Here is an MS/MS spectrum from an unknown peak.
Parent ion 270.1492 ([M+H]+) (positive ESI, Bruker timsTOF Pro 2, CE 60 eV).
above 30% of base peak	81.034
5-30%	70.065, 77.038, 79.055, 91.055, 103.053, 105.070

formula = C17H19NO2
smiles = O=C(CCc1ccccc1)N(Cc1ccco1)C1CC1
name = N-cyclopropyl-N-[(furan-2-yl)methyl]-3-phenylpropanamide
